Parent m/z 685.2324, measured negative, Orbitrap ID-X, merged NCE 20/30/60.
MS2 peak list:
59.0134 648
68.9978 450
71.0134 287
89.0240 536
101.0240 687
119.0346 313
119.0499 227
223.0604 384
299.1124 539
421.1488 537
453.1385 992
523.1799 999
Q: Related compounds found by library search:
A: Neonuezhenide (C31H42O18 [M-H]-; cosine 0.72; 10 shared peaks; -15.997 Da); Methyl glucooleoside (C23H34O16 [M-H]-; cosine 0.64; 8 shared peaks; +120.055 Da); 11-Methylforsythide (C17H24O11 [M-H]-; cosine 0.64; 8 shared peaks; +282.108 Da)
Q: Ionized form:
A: [M-H]-
Q: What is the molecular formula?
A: C31H42O17
Q: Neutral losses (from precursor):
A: C6H10O5 (an anhydrohexose) to 523.1799
Q: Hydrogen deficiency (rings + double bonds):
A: 11
Q: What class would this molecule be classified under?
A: Saccharolipids
Q: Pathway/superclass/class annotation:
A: Terpenoids / Monoterpenoids / Secoiridoid monoterpenoids
Q: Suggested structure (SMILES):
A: CC=C1C(OC2OC(CO)C(O)C(O)C2O)OC=C(C(=O)OC)C1CC(=O)OCC1OC(OCCc2ccc(O)cc2)C(O)C(O)C1O
Q: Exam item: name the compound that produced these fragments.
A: Nuezhenide
Q: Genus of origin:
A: Ligustrum
